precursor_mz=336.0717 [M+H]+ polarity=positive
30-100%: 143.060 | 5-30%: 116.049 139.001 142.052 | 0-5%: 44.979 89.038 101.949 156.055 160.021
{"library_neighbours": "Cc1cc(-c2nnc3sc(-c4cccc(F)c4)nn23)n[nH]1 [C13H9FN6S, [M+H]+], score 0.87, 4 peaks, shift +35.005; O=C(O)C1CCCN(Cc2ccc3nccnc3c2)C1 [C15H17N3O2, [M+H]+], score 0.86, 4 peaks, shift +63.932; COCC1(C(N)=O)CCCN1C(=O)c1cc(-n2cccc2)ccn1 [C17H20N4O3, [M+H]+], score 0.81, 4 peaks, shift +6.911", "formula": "C17H10FN5S", "fragments": "116.049 C8H6N+", "smiles": "Fc1cccc(-c2nn3c(-c4cc5ccccc5[nH]4)nnc3s2)c1", "name": "2-[6-(3-fluorophenyl)[1,2,4]triazolo[3,4-b][1,3,4]thiadiazol-3-yl]-1H-indole", "instrument": "Orbitrap ID-X", "collision_energy": "NCE 60%"}
